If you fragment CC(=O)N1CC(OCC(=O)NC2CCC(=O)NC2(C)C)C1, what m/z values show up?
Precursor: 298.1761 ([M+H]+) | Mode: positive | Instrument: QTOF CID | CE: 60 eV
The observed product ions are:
ProductMz	Intensity
72.0815	36
77.0394	26
79.0549	77
81.0706	100
82.0658	33
84.0815	78
91.0547	28
93.0580	25
96.0811	29
98.0972	71
108.0813	40
126.0920	71
Collision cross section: 161.6
